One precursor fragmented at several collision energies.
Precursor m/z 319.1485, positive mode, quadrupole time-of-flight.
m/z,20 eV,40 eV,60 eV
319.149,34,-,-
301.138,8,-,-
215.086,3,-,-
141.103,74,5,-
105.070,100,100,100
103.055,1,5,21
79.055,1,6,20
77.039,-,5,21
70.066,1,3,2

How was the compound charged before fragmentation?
[M+H]+
Fragment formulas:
141.103 C7H13N2O+; 105.070 C8H9+; 103.055 C8H7+; 79.055 C6H7+; 77.039 C6H5+
Chemical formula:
C17H22N2O2S
Give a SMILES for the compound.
Cc1ccc(CSCC(=O)NC2CCN(C3CC3)C2=O)cc1
